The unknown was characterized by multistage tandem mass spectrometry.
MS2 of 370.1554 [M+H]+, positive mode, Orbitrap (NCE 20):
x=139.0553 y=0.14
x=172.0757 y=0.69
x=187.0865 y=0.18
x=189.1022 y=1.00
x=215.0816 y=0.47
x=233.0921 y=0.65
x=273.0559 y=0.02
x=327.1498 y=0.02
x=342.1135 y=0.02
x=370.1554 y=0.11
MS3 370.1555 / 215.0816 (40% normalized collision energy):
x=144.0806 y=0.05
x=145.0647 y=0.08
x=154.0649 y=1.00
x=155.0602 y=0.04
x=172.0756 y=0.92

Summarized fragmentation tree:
C20H21FN3O3+, minus C8H10FNO gives C12H11N2O2+
Formula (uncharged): C20H20FN3O3. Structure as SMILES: COc1cc(F)cc(CNC(=O)N2CCC3(C2)C(=O)Nc2ccccc23)c1.
